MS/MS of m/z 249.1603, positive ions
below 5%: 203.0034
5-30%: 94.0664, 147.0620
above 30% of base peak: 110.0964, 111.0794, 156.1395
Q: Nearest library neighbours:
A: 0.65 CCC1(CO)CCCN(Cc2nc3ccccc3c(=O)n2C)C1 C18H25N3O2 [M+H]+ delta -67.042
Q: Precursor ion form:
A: [M+H-H2O]+
Q: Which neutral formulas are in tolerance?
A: C14H22N2O3 (+2.1 ppm), C11H23FN2O4 (-2.2 ppm), C12H19FN6 (-7.3 ppm); 12 CHNOPSFCl formulas within 10 ppm
Q: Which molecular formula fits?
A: C14H22N2O3
Q: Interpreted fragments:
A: 156.1395 C9H18NO+; 111.0794 C7H11O+; 110.0964 C7H12N+; 94.0664 C6H8N+
Q: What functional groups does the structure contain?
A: amide; alcohol
Q: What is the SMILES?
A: CCOC1CC(O)(CNC(=O)c2ccc[nH]2)C1(C)C
Q: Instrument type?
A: Bruker timsTOF Pro 2
Q: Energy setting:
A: 20 eV
Q: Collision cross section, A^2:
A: 161.7
